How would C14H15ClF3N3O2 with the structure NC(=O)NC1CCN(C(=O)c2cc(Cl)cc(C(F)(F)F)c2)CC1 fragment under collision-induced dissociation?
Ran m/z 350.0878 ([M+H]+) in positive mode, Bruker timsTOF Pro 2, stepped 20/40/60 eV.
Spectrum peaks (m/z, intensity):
+++ (30-100%): 178.9875; 206.9833; 333.0616
++ (5-30%): 290.0559
CCS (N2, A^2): 175.1
